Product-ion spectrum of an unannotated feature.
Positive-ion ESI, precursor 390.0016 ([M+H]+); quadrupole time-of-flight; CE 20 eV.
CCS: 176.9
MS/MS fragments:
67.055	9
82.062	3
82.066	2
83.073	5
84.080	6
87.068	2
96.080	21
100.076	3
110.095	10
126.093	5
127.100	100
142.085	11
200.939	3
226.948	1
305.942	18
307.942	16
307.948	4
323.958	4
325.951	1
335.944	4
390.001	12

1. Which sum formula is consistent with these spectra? C14H16BrNO5S
2. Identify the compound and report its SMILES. O=C(O)c1cc(Br)cc(S(=O)(=O)N2CCOC3(CCC3)C2)c1
